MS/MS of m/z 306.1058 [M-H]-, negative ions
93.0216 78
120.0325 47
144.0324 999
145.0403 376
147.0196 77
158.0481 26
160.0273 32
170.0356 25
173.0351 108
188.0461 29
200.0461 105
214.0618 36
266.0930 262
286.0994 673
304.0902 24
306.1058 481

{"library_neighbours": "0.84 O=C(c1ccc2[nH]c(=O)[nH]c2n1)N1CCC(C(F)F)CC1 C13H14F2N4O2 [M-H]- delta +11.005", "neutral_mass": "307.1132", "candidate_formulas": "C15H15F2N3O2 (-0.5 ppm), C9H17N5O7 (+0.9 ppm), C10H21N5O2S2 (-1.9 ppm), C16H19FNO2P (-2.2 ppm), C8H12F3N9O (+4.5 ppm); 21 CHNOPSFCl formulas within 5 ppm", "formula": "C15H15F2N3O2", "fragments": "286.0994 C15H13FN3O2-, 266.0930 C15H12N3O2-, 214.0618 C11H8N3O2-, 200.0461 C10H6N3O2-, 173.0351 C9H5N2O2-, 145.0403 C8H5N2O-, 144.0324 C8H4N2O-", "smiles": "O=C(c1ccc2c(=O)[nH]cnc2c1)N1CCC(C(F)F)CC1", "instrument": "Orbitrap ID-X", "collision_energy": "60% (normalized)"}
